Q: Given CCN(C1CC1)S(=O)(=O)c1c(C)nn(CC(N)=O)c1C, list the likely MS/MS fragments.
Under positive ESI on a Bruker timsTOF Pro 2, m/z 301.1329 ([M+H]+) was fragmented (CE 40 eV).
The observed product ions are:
- STRONG (>30%): 109.0767 / 141.0126 / 142.0450 / 143.0281 / 153.0134 / 153.0907 / 155.0284 / 159.0239 / 171.0234 / 173.0390
- MEDIUM (5-30%): 84.0814 / 95.0612 / 108.0688 / 111.9866 / 170.0391 / 200.0499
CCS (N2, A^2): 167.4
